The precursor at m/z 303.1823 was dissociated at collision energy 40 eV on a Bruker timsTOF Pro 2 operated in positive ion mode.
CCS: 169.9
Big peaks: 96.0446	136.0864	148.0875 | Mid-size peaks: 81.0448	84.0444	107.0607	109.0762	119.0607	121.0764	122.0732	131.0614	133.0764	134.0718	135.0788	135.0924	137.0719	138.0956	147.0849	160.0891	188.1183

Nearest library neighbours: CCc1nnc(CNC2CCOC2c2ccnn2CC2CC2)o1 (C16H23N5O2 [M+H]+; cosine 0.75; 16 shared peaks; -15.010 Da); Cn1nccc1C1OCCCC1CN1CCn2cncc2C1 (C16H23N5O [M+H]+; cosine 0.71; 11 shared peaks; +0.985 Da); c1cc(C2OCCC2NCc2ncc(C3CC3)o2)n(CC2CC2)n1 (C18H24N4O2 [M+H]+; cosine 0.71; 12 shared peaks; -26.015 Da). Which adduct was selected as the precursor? [M+H]+. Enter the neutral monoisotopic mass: 302.1743. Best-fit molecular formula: C16H22N4O2. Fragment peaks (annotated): 148.0875 C8H10N3+, 136.0864 C7H10N3+, 134.0718 C7H8N3+, 96.0446 C5H6NO+, 81.0448 C4H5N2+. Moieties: secondary amine, pyrazole. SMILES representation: Cc1cnc(CNC2CCOC2c2ccnn2CC2CC2)o1.
